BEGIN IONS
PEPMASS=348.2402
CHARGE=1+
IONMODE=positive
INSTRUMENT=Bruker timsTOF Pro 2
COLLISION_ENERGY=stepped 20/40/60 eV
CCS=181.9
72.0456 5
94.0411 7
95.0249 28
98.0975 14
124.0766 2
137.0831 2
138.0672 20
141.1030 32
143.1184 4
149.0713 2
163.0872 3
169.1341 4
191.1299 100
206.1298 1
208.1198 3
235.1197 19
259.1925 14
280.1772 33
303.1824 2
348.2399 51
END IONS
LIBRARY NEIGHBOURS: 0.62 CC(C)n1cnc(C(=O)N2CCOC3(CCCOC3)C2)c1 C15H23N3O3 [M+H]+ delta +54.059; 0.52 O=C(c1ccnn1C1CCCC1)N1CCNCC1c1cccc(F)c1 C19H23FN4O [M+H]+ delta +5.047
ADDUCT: [M+H]+
FORMULA: C18H29N5O2
FRAGMENTS: 280.1772 C13H22N5O2+; 191.1299 C10H15N4+; 141.1030 C7H13N2O+
GROUPS: amide, urea, piperazine, pyrazole
SMILES: CN(C)C(=O)N1CCN(C(=O)c2ccnn2C2CCCC2)C(C)(C)C1
